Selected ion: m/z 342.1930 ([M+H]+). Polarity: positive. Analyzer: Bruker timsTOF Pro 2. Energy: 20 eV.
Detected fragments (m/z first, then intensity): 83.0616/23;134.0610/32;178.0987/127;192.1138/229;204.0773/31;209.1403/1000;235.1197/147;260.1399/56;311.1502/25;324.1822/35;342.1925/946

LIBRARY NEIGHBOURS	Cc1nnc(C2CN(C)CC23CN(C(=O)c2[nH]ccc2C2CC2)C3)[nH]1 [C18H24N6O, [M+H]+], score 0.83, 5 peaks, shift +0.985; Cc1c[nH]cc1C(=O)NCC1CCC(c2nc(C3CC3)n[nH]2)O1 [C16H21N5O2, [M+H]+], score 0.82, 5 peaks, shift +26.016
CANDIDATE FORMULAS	C18H23N5O2 (+1.6 ppm), C17H27NO6 (+5.5 ppm), C11H28N5O5P (+8.6 ppm); 32 CHNOPSFCl formulas within 10 ppm
FORMULA	C18H23N5O2
FRAGMENTS	260.1399 C14H18N3O2+; 235.1197 C11H15N4O2+; 209.1403 C10H17N4O+; 192.1138 C10H14N3O+; 178.0987 C9H12N3O+
SMILES	Cn1ccnc1C1C(NC(=O)c2[nH]ccc2C2CC2)CCC(=O)N1C
